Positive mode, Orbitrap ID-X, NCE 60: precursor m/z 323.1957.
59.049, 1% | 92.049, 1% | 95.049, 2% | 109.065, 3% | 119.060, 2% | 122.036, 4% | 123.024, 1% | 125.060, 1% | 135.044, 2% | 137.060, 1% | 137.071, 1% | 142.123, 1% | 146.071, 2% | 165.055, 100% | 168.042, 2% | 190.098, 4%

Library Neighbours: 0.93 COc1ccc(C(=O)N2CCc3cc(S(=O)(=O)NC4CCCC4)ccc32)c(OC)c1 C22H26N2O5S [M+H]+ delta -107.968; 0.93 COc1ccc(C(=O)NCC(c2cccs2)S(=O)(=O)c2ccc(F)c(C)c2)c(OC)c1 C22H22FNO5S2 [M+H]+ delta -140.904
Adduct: [M+H]+
Neutral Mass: 322.1893
Formula: C17H26N2O4
Fragments: 190.098 C12H14O2+, 165.055 C9H9O3+, 122.036 C7H6O2+
Smiles: COCCN1CCC(NC(=O)c2ccc(OC)cc2OC)CC1
